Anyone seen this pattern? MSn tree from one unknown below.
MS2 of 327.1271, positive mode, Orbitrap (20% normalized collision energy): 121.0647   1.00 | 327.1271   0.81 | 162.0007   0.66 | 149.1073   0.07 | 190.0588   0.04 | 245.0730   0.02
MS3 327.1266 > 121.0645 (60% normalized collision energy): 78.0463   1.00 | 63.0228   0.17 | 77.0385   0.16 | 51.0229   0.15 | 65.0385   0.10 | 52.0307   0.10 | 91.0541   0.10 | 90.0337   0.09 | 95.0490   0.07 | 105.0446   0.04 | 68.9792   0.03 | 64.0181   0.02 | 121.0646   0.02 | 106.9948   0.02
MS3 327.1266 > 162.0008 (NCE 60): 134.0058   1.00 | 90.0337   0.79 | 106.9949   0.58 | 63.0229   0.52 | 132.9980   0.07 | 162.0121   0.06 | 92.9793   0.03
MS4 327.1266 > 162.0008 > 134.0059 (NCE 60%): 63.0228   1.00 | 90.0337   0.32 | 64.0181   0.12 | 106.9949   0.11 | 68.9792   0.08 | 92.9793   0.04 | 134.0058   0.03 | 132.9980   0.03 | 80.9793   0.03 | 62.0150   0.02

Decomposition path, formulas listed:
C17H19N4OS+ -(C9H15N3)-> C8H4NOS+ -(CO)-> C7H4NS+
adduct	[M+H]+
formula	C17H18N4OS
smiles	c1(C2CCCN(C(=O)c3ccc4ncsc4c3)C2)cnn(C)c1
